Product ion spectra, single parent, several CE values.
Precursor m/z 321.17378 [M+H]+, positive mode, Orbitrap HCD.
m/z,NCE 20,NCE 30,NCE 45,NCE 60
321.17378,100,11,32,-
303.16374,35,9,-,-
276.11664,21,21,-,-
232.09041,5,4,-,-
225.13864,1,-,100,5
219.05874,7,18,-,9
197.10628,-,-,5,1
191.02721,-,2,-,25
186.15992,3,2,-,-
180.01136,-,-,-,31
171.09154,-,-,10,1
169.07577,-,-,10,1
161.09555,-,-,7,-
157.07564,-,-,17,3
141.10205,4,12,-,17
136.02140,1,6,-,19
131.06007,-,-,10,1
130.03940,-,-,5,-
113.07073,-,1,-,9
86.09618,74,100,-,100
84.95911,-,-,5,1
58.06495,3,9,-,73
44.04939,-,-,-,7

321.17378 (C16H25N4OS+) is most intense at low collision energy but is overtaken by 86.09618 (C5H12N+) at high collision energy.
What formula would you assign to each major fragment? 303.16374 C16H23N4S+; 276.11664 C14H18N3OS+; 219.05874 C11H11N2OS+; 191.02721 C9H7N2OS+; 141.10205 C7H13N2O+; 136.02140 C7H6NS+; 86.09618 C5H12N+; 58.06495 C3H8N+
What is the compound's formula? C16H24N4OS
Connectivity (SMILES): CN(C)CCCNCCCNC(=O)c1nc2ccccc2s1
